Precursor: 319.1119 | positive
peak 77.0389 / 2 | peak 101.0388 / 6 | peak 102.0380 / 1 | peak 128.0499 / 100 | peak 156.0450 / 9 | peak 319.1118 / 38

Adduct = [M+H]+
Formula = C16H18N2O3S
Precursor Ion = C16H19N2O3S+
Smiles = CC1C(C)S(=O)(=O)CCN1C(=O)c1nccc2ccccc12
Instrument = Bruker timsTOF Pro 2
Collision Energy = stepped 20/40/60 eV
Ccs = 166.8
